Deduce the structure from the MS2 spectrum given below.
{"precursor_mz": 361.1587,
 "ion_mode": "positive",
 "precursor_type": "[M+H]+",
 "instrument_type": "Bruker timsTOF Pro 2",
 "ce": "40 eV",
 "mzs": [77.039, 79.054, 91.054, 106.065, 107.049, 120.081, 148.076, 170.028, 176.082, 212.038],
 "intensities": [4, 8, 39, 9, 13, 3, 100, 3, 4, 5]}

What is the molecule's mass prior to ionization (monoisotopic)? 360.1508. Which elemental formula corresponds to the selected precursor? C19H25N2O3S+. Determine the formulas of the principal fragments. 212.038 C9H10NO3S+, 170.028 C7H8NO2S+, 148.076 C9H10NO+, 106.065 C7H8N+, 91.054 C7H7+, 79.054 C6H7+, 77.039 C6H5+. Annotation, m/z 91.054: C7H7+. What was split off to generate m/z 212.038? C10H15N. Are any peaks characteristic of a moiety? 91.054 = benzyl/tropylium; 77.039 = phenyl. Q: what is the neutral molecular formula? C19H24N2O3S. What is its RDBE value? 9. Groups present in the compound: amide; sulfonamide; benzene ring. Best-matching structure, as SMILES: CC(=O)Nc1cc(S(=O)(=O)NC(C)CCc2ccccc2)ccc1C.
